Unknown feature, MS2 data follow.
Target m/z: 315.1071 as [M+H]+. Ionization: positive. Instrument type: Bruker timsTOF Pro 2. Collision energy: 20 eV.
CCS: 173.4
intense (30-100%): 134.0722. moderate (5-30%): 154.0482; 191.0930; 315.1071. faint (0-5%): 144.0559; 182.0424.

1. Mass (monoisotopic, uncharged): 314.0991
2. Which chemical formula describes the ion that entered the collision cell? C13H14F3N4O2+
3. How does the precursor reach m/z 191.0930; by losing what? C4H3F3O
4. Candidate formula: C13H13F3N4O2
5. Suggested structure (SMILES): O=C(CCC(F)(F)F)NCC(=O)Nc1ccc2c[nH]nc2c1
